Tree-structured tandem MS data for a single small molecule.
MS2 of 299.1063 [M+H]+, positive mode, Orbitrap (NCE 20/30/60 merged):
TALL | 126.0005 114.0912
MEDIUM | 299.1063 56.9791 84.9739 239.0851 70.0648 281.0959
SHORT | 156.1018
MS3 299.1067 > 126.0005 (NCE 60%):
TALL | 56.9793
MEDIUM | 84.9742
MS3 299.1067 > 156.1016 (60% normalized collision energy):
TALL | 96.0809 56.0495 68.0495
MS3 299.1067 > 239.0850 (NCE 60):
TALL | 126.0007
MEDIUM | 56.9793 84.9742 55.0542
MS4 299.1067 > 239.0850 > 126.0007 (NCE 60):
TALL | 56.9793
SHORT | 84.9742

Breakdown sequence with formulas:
C13H19N2O4S+ -(C8H15NO3)-> C5H4NOS+
C13H19N2O4S+ -(C5H5NO2S)-> C8H14NO2+
C13H19N2O4S+ -(C2H4O2)-> C11H15N2O2S+ -(C6H11NO)-> C5H4NOS+
Proposed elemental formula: C13H18N2O4S. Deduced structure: Cc1nscc1C(=O)N(CCC(=O)O)CC1CCCO1.
